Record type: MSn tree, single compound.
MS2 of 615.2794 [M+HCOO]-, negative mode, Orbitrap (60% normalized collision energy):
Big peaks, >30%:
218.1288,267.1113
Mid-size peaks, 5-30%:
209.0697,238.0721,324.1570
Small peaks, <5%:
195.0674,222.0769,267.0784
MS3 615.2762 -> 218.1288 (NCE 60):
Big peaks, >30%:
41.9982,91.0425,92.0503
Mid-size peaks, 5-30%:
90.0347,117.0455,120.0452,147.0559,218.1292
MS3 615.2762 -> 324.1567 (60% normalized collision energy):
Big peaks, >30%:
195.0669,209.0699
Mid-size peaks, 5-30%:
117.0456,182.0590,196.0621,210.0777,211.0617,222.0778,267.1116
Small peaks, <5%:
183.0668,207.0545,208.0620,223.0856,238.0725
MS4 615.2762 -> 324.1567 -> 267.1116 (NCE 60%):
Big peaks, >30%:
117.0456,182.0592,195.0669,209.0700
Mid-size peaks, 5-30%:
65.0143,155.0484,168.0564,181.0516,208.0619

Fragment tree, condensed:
C30H35N10O5- -(C18H19N7O4)-> C12H16N3O-
1. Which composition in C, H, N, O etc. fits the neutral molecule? C29H34N10O3
2. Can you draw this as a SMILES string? N1(C)CCN(C(=O)c2ccc(NC(=O)Nc3ccc(-c4nc(N5CCOCC5)c5nnn(CC)c5n4)cc3)cc2)CC1
